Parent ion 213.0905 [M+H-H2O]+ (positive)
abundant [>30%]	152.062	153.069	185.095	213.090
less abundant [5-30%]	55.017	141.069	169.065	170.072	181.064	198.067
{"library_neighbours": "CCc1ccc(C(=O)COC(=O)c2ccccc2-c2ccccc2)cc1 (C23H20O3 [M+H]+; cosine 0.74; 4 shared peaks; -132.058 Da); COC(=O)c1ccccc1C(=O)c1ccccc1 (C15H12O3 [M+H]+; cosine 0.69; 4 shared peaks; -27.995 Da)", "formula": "C14H14O3", "np_class": "Shikimates and Phenylpropanoids / Styrylpyrones / Kavalactones and derivatives", "name": "Kawain", "smiles": "O1C(=O)C=C(OC)CC1C=Cc1ccccc1", "reported_from": "Piper methysticum, Piper majusculum and others", "instrument": "Orbitrap ID-X", "collision_energy": "NCE 20/30/60 merged"}
